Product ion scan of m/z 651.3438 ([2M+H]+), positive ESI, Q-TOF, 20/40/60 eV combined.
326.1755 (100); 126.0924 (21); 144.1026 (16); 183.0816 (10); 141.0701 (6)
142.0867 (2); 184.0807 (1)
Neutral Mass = 325.1678
Formula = C20H23NO3
Fragments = 326.1755 C20H24NO3+, 183.0816 C13H11O+, 144.1026 C7H14NO2+, 141.0701 C11H9+, 126.0924 C7H12NO+
Smiles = O=C(O)CC1CCCN(C(=O)CCc2cccc3ccccc23)C1
